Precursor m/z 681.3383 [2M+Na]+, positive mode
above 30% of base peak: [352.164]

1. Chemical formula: C18H23N3O3
2. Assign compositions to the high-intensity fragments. 352.164 C18H23N3NaO3+
3. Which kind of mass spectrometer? Bruker timsTOF Pro 2
4. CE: 20 eV
5. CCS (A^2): 251.7
